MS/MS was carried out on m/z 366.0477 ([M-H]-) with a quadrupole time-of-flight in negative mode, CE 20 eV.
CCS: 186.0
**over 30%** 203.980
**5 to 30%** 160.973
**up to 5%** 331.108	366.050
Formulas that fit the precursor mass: C16H17NO5S2 (+0.4 ppm), C16H14FNO6S (+6.5 ppm), C14H11F6N3S (-7.7 ppm); 139 CHNOPSFCl formulas within 10 ppm. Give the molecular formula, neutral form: C16H17NO5S2. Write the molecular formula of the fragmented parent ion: C16H16NO5S2-. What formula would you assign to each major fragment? 203.980 C6H6NO3S2-; 160.973 C5H5O2S2-. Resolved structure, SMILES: CC(CNC(=O)c1ccc(S(C)(=O)=O)s1)(C(=O)O)c1ccccc1. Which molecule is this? 3-[(5-methanesulfonylthiophen-2-yl)formamido]-2-methyl-2-phenylpropanoic acid.
